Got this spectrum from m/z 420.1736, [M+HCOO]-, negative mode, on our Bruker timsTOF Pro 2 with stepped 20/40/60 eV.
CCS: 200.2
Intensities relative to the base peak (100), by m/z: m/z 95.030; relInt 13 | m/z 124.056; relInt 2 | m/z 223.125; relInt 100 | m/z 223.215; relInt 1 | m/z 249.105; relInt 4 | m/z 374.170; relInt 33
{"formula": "C20H23F2N3O2", "smiles": "CCCC(NC(=O)NCc1ccc(F)cc1)C(=O)NCc1ccc(F)cc1"}
